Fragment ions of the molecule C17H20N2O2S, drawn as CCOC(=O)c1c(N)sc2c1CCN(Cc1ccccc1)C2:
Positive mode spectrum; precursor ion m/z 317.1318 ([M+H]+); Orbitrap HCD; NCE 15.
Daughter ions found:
mass | I(rel)
91.054 | 55
120.080 | 423
198.058 | 999
317.132 | 109
